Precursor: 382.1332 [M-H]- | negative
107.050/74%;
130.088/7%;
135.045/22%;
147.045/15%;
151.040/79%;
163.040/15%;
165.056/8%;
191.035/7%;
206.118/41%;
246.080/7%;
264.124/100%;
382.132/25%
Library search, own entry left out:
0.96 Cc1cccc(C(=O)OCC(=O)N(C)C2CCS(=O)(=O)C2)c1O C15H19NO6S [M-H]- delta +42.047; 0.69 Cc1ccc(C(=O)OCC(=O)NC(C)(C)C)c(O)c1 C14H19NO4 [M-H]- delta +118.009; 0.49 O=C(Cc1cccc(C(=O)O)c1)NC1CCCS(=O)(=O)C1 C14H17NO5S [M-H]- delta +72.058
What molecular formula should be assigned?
C18H25NO6S
The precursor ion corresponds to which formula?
C18H24NO6S-
Which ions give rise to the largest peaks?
264.124 C14H18NO4-; 206.118 C12H16NO2-; 165.056 C9H9O3-; 163.040 C9H7O3-; 151.040 C8H7O3-; 147.045 C9H7O2-; 135.045 C8H7O2-; 107.050 C7H7O-
Any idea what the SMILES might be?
Cc1ccc(O)c(C(=O)OCC(=O)N(CC(C)C)C2CCS(=O)(=O)C2)c1
Proper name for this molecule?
[(1,1-dioxo-1lambda6-thiolan-3-yl)(2-methylpropyl)carbamoyl]methyl 2-hydroxy-5-methylbenzoate
Instrument:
Bruker timsTOF Pro 2
Which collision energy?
20/40/60 eV combined
Collision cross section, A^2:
189.1
